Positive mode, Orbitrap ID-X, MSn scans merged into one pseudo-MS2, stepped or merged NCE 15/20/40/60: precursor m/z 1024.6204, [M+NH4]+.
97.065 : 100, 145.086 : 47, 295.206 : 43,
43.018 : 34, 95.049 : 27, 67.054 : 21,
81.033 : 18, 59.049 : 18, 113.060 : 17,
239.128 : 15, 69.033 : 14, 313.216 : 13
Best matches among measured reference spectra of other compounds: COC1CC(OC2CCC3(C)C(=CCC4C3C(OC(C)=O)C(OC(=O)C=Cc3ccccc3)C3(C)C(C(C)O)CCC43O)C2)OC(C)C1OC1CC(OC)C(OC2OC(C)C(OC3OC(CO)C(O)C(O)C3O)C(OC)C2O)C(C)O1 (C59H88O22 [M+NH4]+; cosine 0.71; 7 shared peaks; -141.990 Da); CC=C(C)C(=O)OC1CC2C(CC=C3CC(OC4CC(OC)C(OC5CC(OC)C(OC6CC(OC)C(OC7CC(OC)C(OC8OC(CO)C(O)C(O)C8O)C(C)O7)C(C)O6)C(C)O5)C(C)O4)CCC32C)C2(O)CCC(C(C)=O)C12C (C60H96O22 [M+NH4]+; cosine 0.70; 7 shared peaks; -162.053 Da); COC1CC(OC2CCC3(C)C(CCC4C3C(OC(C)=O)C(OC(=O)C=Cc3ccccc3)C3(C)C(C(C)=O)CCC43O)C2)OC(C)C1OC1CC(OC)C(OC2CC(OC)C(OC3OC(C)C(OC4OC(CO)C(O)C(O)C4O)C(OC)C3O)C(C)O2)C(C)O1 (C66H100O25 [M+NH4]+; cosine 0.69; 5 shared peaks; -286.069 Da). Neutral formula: C54H86O17. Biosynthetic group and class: Terpenoids / Steroids / Pregnane steroids. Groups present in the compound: ester; ketone; alcohol; methoxy; steroid-type tetracycle. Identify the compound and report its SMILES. CC=C(C)C(=O)OC1CC2C(CC=C3CC(OC4CC(OC)C(OC5CC(OC)C(OC6CC(OC)C(OC7CC(OC)C(O)C(C)O7)C(C)O6)C(C)O5)C(C)O4)CCC32C)C2(O)CCC(C(C)=O)C12C.
